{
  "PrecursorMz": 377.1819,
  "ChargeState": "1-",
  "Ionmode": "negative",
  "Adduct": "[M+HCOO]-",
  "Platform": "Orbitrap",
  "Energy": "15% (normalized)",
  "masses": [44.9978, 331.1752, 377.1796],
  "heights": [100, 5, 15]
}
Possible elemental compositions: C11H25N8O2P (-0.3 ppm), C12H24F4N4O2 (+0.5 ppm), C16H28O7 (+0.6 ppm), C13H28F3N2O2P (-1.1 ppm), C10H21FN10O2 (+1.2 ppm); 15 CHNOPSFCl formulas within 5 ppm
Empirical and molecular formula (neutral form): C16H28O7
Elemental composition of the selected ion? C17H29O9-
Annotate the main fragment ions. 331.1752 C16H27O7-, 44.9978 CHO2-
What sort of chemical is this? Lipids and lipid-like molecules > Fatty Acyls > Fatty acyl glycosides
Structural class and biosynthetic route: Terpenoids / Monoterpenoids
What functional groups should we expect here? alcohol; glycoside
Give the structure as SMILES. OC1C(CO)OC(OCC(C)=CCCC(C)(O)C=C)C(O)C1O
Compound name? Betulalbuside A
Which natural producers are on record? Viburnum orientale, Centella erecta, Centella asiatica and 1 more
